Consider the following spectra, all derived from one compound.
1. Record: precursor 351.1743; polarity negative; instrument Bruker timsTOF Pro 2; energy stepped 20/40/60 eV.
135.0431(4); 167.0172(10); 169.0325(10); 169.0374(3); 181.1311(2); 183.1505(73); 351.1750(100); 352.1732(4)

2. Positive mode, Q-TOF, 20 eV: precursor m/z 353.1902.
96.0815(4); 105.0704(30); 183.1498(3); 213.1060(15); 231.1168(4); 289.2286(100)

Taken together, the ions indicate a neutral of 352.1816 from 351.1743 as [M-H]-; 352.1829 from 353.1902 as [M+H]+.
Formula: C18H28N2O3S
Fragments: from the [M-H]- precursor, 183.1505 C10H19N2O-, 169.0325 C8H9O2S-, 167.0172 C8H7O2S-
Smiles: O=S(=O)(Cc1cccc(C)c1)N1CCCC(CNC(=O)C(C)C)C1
